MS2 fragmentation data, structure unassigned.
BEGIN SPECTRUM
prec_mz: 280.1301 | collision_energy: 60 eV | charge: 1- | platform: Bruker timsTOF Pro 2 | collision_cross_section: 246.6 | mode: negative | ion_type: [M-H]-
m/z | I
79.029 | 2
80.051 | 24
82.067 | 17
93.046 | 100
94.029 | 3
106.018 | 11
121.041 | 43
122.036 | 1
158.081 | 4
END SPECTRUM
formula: C13H19N3O4
smiles: COCC1(C(=O)O)CCCN1C(=O)Cc1ccnn1C
